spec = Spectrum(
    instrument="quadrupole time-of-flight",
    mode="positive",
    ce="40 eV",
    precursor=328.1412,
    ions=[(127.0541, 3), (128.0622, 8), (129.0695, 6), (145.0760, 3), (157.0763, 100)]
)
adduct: [M+H]+
formula: C16H17N5O3
fragments: 157.0763 C10H9N2+
smiles: c1(-c2ccn[nH]2)ccc(CNC(=O)CCC2NC(=O)NC2=O)cc1
name: 3-(2,5-dioxoimidazolidin-4-yl)-N-{[4-(1H-pyrazol-5-yl)phenyl]methyl}propanamide
